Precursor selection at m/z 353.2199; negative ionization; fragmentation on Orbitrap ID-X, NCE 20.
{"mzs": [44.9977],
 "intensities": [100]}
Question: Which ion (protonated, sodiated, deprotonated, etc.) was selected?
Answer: [M+HCOO]-
Question: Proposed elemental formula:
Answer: C16H28N4O2
Question: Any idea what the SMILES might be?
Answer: C1CN(C2CC2)CCC1NC(=O)N1CCC(CC(N)=O)CC1
